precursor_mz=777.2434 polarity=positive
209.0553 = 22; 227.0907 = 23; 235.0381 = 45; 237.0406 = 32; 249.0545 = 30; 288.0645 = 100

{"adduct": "[2M+H]+", "formula": "C16H17ClN8O2", "precursor_ion": "C32H35Cl2N16O4+", "fragments": "288.0645 C13H11ClN5O+, 235.0381 C10H8ClN4O+", "smiles": "c1(C)nc(-c2ccc(NC(=O)c3cn(CC(=O)N(C)C)nn3)cc2Cl)n[nH]1", "instrument": "Bruker timsTOF Pro 2", "collision_energy": "60 eV", "ccs": "213.3"}
